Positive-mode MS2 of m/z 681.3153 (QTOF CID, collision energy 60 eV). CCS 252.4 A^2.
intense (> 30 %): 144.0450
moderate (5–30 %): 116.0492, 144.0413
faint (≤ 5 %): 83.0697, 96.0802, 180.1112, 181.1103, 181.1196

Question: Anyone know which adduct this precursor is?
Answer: [2M+H]+
Question: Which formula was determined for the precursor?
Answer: C36H41N8O6+
Question: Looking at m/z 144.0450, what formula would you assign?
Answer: C9H6NO+
Question: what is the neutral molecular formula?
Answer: C18H20N4O3
Question: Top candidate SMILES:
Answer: Cc1noc(CC2(O)CCCN(C(=O)c3cccc4cc[nH]c34)C2)n1
